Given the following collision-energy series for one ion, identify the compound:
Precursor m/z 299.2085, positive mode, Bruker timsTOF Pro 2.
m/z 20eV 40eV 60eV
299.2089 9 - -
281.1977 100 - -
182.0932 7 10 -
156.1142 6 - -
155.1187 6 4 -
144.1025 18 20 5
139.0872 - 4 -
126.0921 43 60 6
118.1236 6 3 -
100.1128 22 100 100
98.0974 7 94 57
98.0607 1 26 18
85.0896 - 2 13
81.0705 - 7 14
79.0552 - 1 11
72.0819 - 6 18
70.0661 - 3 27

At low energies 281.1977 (C14H25N4O2+) dominates the spectrum; 100.1128 (C6H14N+) does so at high energies.
Q: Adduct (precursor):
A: [M+H]+
Q: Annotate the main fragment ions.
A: 281.1977 C14H25N4O2+; 182.0932 C8H12N3O2+; 144.1025 C7H14NO2+; 126.0921 C7H12NO+; 100.1128 C6H14N+; 98.0974 C6H12N+; 98.0607 C5H8NO+; 85.0896 C5H11N+
Q: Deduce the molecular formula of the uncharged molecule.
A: C14H26N4O3
Q: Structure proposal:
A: N(Cc1noc(C(C)(C)C)n1)C(=O)N(CC)CC(C)(C)O
Q: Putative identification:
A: 1-[(5-tert-butyl-1,2,4-oxadiazol-3-yl)methyl]-3-ethyl-3-(2-hydroxy-2-methylpropyl)urea
